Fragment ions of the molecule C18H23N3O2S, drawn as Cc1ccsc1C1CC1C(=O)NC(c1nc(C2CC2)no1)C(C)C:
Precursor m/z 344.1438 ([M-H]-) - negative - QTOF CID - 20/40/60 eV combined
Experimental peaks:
+++ (30-100%)	180.0492, 277.1022, 344.1443
++ (5-30%)	136.0517, 137.0433, 234.0969, 250.0917
+ (0-5%)	191.0405
CCS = 191.2
